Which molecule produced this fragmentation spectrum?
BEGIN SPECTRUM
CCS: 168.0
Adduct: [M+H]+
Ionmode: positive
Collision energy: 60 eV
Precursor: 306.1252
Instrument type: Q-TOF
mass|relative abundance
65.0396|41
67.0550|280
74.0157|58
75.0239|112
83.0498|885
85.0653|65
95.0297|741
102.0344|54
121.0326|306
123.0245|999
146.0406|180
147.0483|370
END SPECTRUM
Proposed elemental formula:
C15H16FN3O3
Canonical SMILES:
CC1CC(C(=O)NCc2noc(-c3ccccc3F)n2)CO1
